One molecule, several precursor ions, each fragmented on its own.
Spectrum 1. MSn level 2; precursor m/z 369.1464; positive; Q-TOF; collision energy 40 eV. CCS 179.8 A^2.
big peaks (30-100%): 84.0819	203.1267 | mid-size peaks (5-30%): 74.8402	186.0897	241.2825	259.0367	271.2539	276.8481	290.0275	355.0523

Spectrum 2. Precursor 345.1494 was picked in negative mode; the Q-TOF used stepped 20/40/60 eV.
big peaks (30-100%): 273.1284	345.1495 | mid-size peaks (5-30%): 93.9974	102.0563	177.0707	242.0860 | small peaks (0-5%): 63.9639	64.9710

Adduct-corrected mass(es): 346.1572 from 369.1464 as [M+Na]+; 346.1567 from 345.1494 as [M-H]-.
- Which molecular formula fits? C15H26N2O5S
- For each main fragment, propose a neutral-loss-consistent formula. from the [M+Na]+ precursor, 186.0897 C10H13NNaO+; 84.0819 C5H10N+
- In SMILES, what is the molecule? CN(CCC(=O)O)S(=O)(=O)C1CCCN(C(=O)C2CCCC2)C1
